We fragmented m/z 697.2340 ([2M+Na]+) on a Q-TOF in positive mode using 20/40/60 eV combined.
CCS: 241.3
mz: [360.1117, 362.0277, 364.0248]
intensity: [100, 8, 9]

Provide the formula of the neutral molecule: C19H16FN3O2
